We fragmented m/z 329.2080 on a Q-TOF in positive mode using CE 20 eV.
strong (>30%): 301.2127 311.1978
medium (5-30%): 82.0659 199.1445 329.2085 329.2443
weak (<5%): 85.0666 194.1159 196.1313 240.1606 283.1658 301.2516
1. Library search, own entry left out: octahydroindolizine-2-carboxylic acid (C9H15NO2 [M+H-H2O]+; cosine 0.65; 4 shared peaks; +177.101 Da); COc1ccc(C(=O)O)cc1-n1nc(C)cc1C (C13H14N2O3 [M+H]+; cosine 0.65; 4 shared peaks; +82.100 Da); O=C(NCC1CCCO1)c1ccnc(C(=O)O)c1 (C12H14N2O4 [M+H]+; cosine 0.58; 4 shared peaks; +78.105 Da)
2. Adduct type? [M+H]+
3. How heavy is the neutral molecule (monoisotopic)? 328.2012
4. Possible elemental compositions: C17H24N6O (-1.3 ppm), C16H29ClN4O (-6.9 ppm), C12H30FN4O3P (-9.8 ppm); 25 CHNOPSFCl formulas within 10 ppm
5. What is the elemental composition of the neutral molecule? C17H24N6O
6. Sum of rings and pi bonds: 9
7. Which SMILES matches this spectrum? CN(C)C1CCN(C(=O)Nc2cnn(Cc3ccccn3)c2)CC1
8. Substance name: 4-(dimethylamino)-N-{1-[(pyridin-2-yl)methyl]-1H-pyrazol-4-yl}piperidine-1-carboxamide
